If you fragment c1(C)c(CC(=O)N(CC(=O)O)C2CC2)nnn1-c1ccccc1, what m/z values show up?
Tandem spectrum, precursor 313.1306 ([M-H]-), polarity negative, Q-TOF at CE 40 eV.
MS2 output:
86.0245 ... 7% (C3H4NO2-), 92.0499 ... 18% (C6H6N-), 114.0567 ... 100% (C5H8NO2-), 116.0500 ... 2%, 142.0655 ... 8%
CCS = 175.3
